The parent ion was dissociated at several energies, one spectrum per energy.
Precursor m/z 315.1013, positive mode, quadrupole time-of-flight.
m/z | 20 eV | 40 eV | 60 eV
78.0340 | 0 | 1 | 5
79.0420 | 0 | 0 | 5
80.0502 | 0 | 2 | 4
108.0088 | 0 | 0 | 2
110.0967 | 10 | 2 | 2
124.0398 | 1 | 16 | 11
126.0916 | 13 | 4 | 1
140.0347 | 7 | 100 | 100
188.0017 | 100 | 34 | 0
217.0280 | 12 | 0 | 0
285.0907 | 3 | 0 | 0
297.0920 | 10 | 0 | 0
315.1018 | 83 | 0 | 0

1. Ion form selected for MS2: [M+H]+
2. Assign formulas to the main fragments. 297.0920 C13H17N2O4S+, 217.0280 C7H9N2O4S+, 188.0017 C6H6NO4S+, 126.0916 C7H12NO+, 124.0398 C6H6NO2+, 110.0967 C7H12N+
3. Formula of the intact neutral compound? C13H18N2O5S
4. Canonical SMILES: Cn1cc(S(=O)(=O)N2CCC3(CCOC3)C2)cc1C(=O)O
